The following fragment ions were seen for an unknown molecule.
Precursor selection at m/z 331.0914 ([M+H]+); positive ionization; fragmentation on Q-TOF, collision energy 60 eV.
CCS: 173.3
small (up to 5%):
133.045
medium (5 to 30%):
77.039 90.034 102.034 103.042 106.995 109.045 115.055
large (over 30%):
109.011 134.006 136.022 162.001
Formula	C17H15FN2O2S
Smiles	O=C(NC(CO)Cc1cccc(F)c1)c1snc2ccccc12
